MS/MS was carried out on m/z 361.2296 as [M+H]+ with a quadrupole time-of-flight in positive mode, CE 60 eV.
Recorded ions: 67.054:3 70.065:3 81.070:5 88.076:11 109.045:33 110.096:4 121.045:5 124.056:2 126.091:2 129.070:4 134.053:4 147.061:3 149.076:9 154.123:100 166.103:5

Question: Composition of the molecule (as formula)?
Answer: C21H29FN2O2
Question: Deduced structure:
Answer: O=C(CC1(N2CCOCC2)CCCC1)NCC1(c2cccc(F)c2)CC1
